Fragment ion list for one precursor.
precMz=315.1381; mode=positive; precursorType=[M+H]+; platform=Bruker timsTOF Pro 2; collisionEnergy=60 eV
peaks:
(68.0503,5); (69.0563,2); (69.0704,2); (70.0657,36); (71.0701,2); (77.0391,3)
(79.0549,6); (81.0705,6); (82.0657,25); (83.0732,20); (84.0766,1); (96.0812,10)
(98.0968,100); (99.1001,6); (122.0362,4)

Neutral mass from [M+H]+: 315.1381 - 1.0073 = 314.1308 Da.
formula_candidates=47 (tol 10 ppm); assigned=C14H22N2O4S; error=+2.5 ppm; rdbe=5
Proposed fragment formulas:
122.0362 C7H6O2+, loss of C7H17N2O2S
98.0968 C6H12N+, loss of C8H11NO4S
96.0812 C6H10N+, loss of C8H13NO4S
83.0732 C5H9N+, loss of C9H14NO4S
82.0657 C5H8N+, loss of C9H15NO4S
81.0705 C6H9+, loss of C8H14N2O4S
79.0549 C6H7+, loss of C8H16N2O4S
70.0657 C4H8N+, loss of C10H15NO4S
68.0503 C4H6N+, loss of C10H17NO4S
The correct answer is 3,5-dimethoxy-N-(2-methylpiperidin-3-yl)benzene-1-sulfonamide, C14H22N2O4S, SMILES N(C1CCCNC1C)S(=O)(=O)c1cc(OC)cc(OC)c1.
